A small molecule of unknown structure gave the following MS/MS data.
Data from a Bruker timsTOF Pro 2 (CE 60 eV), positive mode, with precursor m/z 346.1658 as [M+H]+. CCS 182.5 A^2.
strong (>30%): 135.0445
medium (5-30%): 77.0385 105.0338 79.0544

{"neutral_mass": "345.1576", "precursor_ion": "C19H24NO5+", "fragments": "135.0445 C8H7O2+; 105.0338 C7H5O+; 79.0544 C6H7+; 77.0385 C6H5+", "diagnostic_ions": "135.0445 = methylenedioxybenzyl or methoxybenzoyl, 77.0385 = phenyl", "formula": "C19H23NO5", "rdbe": "9", "groups": "carboxylic acid; amide; benzene ring", "smiles": "O=C(O)C1CCC(C(=O)N(Cc2ccc3c(c2)OCO3)CC2CC2)C1", "name": "rac-(1R,3S)-3-{[(1,3-dioxaindan-5-yl)methyl](cyclopropylmethyl)carbamoyl}cyclopentane-1-carboxylic acid"}
